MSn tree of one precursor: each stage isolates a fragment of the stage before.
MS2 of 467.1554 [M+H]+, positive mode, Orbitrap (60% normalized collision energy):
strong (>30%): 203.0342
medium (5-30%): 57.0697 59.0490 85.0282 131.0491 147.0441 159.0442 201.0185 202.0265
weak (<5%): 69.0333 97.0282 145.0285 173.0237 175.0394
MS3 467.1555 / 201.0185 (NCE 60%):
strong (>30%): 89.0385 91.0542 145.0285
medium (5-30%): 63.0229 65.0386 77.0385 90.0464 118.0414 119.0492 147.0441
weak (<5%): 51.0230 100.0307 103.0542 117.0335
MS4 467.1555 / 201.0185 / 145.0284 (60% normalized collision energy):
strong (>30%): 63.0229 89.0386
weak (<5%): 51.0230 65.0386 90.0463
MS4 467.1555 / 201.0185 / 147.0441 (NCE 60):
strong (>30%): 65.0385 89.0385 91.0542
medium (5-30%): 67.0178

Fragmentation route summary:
C22H27O11+, minus C11H22O7 gives C11H5O4+, minus C2O2 gives C9H5O2+
{"formula": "C22H26O11", "smiles": "CC(C)(OC1OC(CO)C(O)C(O)C1O)C(O)COc1c2ccoc2cc2oc(=O)ccc12"}
